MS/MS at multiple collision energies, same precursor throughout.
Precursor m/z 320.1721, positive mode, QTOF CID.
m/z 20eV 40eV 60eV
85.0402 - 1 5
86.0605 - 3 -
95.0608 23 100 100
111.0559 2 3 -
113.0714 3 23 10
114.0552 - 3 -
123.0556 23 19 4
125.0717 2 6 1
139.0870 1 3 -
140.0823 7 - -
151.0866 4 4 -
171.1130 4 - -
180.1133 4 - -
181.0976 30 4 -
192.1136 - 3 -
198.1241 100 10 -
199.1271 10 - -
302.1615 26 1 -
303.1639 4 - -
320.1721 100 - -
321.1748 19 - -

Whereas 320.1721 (C15H22N5O3+) is the most intense fragment under gentle conditions, 95.0608 (C5H7N2+) prevails under harsh ones.
1. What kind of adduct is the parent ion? [M+H]+
2. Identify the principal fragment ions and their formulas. 302.1615 C15H20N5O2+, 198.1241 C9H16N3O2+, 181.0976 C9H13N2O2+, 123.0556 C6H7N2O+, 113.0714 C5H9N2O+, 95.0608 C5H7N2+
3. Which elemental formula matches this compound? C15H21N5O3
4. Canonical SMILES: CCn1cc(OC2COCC2NC(=O)Cc2ccn(C)n2)cn1
